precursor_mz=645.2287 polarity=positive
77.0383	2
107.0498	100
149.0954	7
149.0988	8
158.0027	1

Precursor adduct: [2M+H]+
Molecular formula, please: C14H18N4O3S
Diagnostic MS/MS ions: 107.0498 = hydroxybenzyl
Give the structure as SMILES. CC(C)Oc1ccc(CNC(=O)CSc2n[nH]c(=O)[nH]2)cc1
Which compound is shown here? 2-[(5-oxo-4,5-dihydro-1H-1,2,4-triazol-3-yl)sulfanyl]-N-{[4-(propan-2-yloxy)phenyl]methyl}acetamide
Instrument: Bruker timsTOF Pro 2
Energy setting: 60 eV
Collision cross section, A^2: 248.4
